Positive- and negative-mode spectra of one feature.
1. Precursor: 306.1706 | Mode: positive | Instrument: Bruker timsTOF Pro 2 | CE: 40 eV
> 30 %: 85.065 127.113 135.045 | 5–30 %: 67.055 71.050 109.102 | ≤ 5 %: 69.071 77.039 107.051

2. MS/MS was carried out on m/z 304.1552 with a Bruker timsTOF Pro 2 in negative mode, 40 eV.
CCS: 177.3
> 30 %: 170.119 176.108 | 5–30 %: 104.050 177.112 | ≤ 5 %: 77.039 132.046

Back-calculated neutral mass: 305.1633 from 306.1706 as [M+H]+; 305.1625 from 304.1552 as [M-H]-.
Formula: C17H23NO4
Fragments: from the [M+H]+ precursor, 135.045 C8H7O2+, 127.113 C8H15O+, 109.102 C8H13+, 85.065 C5H9O+, 71.050 C4H7O+
Smiles: C1CCC(C(C)(C)C(=O)NCc2cccc(C(=O)O)c2)OC1
Name: 3-{[2-methyl-2-(oxan-2-yl)propanamido]methyl}benzoic acid
